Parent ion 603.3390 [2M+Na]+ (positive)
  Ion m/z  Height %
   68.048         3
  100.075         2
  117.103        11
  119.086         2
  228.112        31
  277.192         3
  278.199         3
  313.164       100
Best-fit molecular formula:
C15H22N4O2
Major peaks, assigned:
313.164 C15H22N4NaO2+
Assigned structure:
C=CCNC(=O)C1(NC(=O)c2cc(C)n[nH]2)CCCCC1
Instrument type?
Bruker timsTOF Pro 2
Collision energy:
60 eV
CCS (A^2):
250.1
